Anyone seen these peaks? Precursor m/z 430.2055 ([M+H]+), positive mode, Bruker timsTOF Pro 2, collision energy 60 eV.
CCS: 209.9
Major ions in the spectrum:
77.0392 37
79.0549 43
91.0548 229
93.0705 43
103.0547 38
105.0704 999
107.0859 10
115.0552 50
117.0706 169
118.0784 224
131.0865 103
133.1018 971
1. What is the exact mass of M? 429.1974
2. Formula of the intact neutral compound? C24H31NO4S
3. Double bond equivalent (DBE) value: 10
4. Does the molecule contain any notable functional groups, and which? amide; benzene ring
5. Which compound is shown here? 2-(2,6-dimethylphenoxy)-N-(1,1-dioxo-1lambda6-thiolan-3-yl)-N-{[4-(propan-2-yl)phenyl]methyl}acetamide
6. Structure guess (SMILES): Cc1cccc(C)c1OCC(=O)N(Cc1ccc(C(C)C)cc1)C1CCS(=O)(=O)C1
